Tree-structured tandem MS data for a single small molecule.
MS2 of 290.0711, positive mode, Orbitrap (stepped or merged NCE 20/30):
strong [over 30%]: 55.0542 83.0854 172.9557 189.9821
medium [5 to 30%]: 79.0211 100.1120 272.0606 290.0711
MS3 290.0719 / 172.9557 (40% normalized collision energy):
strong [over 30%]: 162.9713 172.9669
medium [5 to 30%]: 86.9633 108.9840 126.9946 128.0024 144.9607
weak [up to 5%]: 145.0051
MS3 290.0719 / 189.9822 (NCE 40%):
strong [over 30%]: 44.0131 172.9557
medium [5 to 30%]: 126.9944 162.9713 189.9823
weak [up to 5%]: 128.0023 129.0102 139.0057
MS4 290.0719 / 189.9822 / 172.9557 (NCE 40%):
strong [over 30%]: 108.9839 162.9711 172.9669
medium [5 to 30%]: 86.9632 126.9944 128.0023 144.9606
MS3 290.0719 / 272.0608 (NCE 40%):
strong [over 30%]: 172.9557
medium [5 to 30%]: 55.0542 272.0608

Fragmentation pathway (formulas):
C13H18Cl2NO2+, minus C6H15NO gives C7H3Cl2O+
C13H18Cl2NO2+, minus C6H12O gives C7H6Cl2NO+, minus H3N gives C7H3Cl2O+
C13H18Cl2NO2+, minus H2O gives C13H16Cl2NO+
Adduct	[M+H]+
Formula	C13H17Cl2NO2
Smiles	CC(C)CC(CO)NC(=O)c1cc(Cl)cc(Cl)c1
